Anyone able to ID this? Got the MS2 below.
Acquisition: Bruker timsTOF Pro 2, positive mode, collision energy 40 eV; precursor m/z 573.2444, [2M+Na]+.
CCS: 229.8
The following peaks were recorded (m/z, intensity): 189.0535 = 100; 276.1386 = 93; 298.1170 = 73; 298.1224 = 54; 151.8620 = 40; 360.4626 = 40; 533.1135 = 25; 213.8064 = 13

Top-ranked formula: C14H17N3O3. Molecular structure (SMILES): COc1ccnc(Cn2cnc(C)c(C)c2=O)c1OC.
